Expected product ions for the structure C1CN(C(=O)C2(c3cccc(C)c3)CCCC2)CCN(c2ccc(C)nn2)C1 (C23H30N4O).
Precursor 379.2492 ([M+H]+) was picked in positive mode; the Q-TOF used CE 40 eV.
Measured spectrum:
# above 30% of base peak
105.0705 [C8H9+] 159.1177 [C12H15+] 193.1458 [C10H17N4+]
# 5-30%
136.0878 [C7H10N3+] 150.1034 [C8H12N3+]
# below 5%
379.2491 [C23H31N4O+]
CCS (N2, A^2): 186.1
